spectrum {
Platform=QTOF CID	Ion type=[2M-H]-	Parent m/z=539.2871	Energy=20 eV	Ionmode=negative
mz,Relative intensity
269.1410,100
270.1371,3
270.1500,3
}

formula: C15H18N4O
fragments: 269.1410 C15H17N4O-
rdbe: 9
